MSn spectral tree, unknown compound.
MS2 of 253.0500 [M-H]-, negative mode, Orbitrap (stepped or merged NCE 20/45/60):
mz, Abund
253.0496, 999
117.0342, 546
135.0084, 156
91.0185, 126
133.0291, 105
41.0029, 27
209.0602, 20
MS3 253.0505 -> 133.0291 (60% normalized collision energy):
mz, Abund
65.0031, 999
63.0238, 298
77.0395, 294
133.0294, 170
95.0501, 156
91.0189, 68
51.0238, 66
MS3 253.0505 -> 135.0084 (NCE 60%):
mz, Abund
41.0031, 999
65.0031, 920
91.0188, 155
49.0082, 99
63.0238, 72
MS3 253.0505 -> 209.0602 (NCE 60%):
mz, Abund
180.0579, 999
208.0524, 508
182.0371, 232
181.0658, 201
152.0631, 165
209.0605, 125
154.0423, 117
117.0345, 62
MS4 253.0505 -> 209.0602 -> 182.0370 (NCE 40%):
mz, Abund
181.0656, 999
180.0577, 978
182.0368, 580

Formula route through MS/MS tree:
C15H9O4- -(C7H4O2)-> C8H5O2-
C15H9O4- -(CO2)-> C14H9O2- -(C2H3)-> C12H6O2-
Proposed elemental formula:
C15H10O4
Resolved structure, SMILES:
O=c1cc(-c2ccc(O)cc2)oc2cccc(O)c12
Assigned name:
4',5-Dihydroxyflavone
